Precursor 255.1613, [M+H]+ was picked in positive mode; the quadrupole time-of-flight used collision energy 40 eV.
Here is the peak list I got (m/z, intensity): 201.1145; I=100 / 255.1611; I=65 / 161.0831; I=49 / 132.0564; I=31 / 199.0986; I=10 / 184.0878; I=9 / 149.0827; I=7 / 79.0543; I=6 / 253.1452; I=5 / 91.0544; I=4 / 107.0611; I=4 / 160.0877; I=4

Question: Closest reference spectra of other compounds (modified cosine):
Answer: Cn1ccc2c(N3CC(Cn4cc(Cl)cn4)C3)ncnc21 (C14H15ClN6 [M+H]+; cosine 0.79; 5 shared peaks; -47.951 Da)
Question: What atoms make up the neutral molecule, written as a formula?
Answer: C15H18N4
Question: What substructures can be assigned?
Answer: pyrrolidine, pyrimidine
Question: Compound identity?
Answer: 2-{2-methyl-7H-pyrrolo[2,3-d]pyrimidin-4-yl}-2,3,3a,4,7,7a-hexahydro-1H-isoindole
Question: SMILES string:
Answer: Cc1nc(N2CC3CC=CCC3C2)c2cc[nH]c2n1
